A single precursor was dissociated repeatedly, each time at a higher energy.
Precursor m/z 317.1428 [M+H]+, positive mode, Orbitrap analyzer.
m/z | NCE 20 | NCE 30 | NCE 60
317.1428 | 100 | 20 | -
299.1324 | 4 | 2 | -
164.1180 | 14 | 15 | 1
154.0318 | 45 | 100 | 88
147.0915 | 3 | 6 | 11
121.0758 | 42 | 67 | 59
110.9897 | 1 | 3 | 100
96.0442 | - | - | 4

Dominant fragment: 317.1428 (C16H21N4OS+) at low energy, 110.9897 (C5H3OS+) at high energy.
FRAGMENTS: 164.1180 C9H14N3+; 154.0318 C7H8NOS+; 147.0915 C9H11N2+; 121.0758 C7H9N2+; 110.9897 C5H3OS+
FORMULA: C16H20N4OS
SMILES: O=C(NCCN1CCN(c2ccccn2)CC1)c1cccs1
